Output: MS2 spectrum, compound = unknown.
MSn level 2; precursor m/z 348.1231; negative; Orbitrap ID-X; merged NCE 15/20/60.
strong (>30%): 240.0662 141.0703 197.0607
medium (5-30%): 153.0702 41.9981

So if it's [M-H]-, the molecule itself is 348.1231 + 1.0073 = 349.1304 Da.
Candidate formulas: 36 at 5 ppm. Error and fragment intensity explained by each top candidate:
C15H20N5O3P 0.0 ppm, 100%
C16H20ClN5O2 -0.5 ppm, 100%
C14H16FN7O3 +1.5 ppm, 100%
C21H19NO4 -3.0 ppm, 100%
Equal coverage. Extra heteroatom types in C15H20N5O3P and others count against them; C21H19NO4 stands (-3.0 ppm, RDBE 13).
Fragment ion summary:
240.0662 C14H10NO3-, loss of C7H8O
197.0607 C13H9O2-, loss of C8H9NO2
153.0702 C12H9-, loss of C9H9NO4
141.0703 C11H9-, loss of C10H9NO4
41.9981 CNO-, loss of C20H18O3; cyanate
Bond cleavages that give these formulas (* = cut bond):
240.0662 *C(=O)NC(Cc1ccc2ccccc2c1)C(=O)O
197.0607 *C(Cc1ccc2ccccc2c1)C(=O)O
153.0702 *C(*)Cc1ccc2ccccc2c1
141.0703 *Cc1ccc2ccccc2c1
The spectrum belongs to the C21H19NO4 compound O=C(NC(Cc1ccc2ccccc2c1)C(=O)O)OCc1ccccc1.
